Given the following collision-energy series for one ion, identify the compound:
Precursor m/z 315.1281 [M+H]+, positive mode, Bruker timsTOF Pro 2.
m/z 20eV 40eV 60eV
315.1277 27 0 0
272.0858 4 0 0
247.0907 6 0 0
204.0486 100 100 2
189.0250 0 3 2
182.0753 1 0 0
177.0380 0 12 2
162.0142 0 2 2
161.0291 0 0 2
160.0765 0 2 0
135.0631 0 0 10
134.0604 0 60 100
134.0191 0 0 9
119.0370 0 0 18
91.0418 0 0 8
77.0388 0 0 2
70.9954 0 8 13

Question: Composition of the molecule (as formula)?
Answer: C16H18N4OS
Question: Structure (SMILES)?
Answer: n1(CCNCc2csc(-c3ccc(OC)cc3)n2)cccn1
Question: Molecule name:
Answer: {[2-(4-methoxyphenyl)-1,3-thiazol-4-yl]methyl}[2-(1H-pyrazol-1-yl)ethyl]amine
